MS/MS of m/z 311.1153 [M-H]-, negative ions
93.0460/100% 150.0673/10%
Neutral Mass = 312.1222
Formula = C16H16N4O3
Groups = amide; benzene ring; pyridine
Smiles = O=C(CNC(=O)c1ccccc1)NCC(=O)Nc1cccnc1
Name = 2-(phenylformamido)-N-{[(pyridin-3-yl)carbamoyl]methyl}acetamide
Instrument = Bruker timsTOF Pro 2
Collision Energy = 60 eV
Ccs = 174.2
